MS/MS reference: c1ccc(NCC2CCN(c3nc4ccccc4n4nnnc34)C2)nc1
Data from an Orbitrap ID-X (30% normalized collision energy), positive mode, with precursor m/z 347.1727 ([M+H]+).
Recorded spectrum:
+++ [above 30% of base peak]: 225.114 159.092 [C10H11N2+] 107.060 [C6H7N2+]
++ [5-30%]: 319.167 213.114 208.087 171.067 161.107 [C10H13N2+]
